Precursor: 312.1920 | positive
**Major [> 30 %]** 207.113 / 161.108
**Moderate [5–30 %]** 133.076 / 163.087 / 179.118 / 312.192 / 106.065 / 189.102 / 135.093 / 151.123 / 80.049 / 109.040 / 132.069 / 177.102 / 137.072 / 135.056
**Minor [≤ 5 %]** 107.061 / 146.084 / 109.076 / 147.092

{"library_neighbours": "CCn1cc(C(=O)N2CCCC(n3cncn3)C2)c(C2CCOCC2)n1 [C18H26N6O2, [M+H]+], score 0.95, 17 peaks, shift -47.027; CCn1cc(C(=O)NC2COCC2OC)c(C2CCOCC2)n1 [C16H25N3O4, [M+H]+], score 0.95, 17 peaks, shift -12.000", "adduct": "[M+H]+", "formula": "C15H25N3O4", "rdbe": "5", "groups": "amide, alcohol, pyrazole", "smiles": "CN(CC(O)CO)C(=O)c1cn(CC)nc1C1CCOCC1", "instrument": "Bruker timsTOF Pro 2", "collision_energy": "stepped 20/40/60 eV", "ccs": "173.0"}
